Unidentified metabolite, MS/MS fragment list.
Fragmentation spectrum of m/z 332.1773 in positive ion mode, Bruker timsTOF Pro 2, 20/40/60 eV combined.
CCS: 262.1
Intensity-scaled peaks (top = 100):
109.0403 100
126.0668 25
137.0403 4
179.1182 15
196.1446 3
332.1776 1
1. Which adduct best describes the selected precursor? [M+H]+
2. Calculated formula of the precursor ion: C18H23FN3O2+
3. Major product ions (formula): 179.1182 C10H15N2O+; 137.0403 C8H6FO+
4. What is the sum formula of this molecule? C18H22FN3O2
5. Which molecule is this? N-(4-fluoro-2,3-dihydro-1-benzofuran-3-yl)-5-methyl-1-(pentan-3-yl)-1H-pyrazole-3-carboxamide
6. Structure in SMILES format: CCC(CC)n1nc(C(=O)NC2COc3cccc(F)c32)cc1C
